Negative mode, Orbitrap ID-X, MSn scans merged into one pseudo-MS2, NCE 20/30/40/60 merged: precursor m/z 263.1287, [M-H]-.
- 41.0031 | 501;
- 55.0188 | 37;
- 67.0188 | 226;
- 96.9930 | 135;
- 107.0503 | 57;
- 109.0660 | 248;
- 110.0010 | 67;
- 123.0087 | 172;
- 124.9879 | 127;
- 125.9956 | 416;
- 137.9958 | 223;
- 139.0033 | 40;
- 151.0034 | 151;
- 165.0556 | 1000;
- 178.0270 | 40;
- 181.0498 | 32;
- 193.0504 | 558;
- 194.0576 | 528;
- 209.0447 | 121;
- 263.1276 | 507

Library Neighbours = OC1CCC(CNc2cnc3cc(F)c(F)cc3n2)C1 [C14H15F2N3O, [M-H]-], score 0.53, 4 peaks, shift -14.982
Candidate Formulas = C15H20O4 (-0.7 ppm), C8H20N6O2S (-3.3 ppm), C16H21FS (+4.5 ppm); 6 CHNOPSFCl formulas within 5 ppm
Formula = C15H20O4
Np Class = Terpenoids / Meroterpenoids
Smiles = CC(C)=CCC1(CC=C(C)C)C(=O)C(O)=C(O)C1=O
Name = hulupinic acid
